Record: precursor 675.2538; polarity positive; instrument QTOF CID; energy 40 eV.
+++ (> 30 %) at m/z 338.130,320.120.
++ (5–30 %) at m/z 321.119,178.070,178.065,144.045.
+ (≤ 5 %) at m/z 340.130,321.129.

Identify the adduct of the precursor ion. [2M+H]+
exact_mass_neutral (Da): 337.1227
Neutral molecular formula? C19H16FN3O2
Best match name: 3-(cyanomethyl)-N-[1-(2-fluorophenyl)-2-oxopyrrolidin-3-yl]benzamide
Which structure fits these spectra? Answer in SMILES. N#CCc1cccc(C(=O)NC2CCN(c3ccccc3F)C2=O)c1
